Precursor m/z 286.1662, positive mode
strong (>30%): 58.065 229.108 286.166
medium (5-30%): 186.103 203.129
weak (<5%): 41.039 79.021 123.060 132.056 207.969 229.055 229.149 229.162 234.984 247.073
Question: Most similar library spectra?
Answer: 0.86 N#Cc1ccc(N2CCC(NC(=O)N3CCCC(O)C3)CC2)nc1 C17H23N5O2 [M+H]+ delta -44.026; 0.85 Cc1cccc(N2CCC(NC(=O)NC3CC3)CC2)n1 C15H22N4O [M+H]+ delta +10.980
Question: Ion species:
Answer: [M+H]+
Question: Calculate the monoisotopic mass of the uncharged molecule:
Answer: 285.1590
Question: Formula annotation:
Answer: C15H19N5O
Question: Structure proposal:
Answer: N#Cc1ccc(N2CCC(NC(=O)NC3CC3)CC2)nc1
Question: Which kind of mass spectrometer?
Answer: Orbitrap ID-X
Question: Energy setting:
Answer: NCE 15%
